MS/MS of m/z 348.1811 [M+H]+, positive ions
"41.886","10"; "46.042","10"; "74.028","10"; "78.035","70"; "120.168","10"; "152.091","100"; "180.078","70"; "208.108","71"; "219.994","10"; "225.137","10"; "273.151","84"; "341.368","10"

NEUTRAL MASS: 347.1758
FORMULA: C17H22FN5O2
PRECURSOR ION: C17H23FN5O2+
SMILES: CC(NC1CCN(c2cc(=O)n(C)c(=O)n2C)C1)c1ccncc1F
INSTRUMENT: Bruker timsTOF Pro 2
COLLISION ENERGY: 40 eV
CCS: 199.5
